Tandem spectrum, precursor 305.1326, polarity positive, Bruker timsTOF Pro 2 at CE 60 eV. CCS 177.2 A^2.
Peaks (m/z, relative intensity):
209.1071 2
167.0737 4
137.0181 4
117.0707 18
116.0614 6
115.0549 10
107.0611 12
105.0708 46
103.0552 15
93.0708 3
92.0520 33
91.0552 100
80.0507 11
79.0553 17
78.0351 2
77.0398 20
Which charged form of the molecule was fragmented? [M+H]+
What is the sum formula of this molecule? C16H20N2O2S
Parent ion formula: C16H21N2O2S+
Are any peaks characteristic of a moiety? 91.0552 = benzyl/tropylium, 77.0398 = phenyl
Structure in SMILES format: CCC(C)c1ccc(S(=O)(=O)NCc2ccccn2)cc1
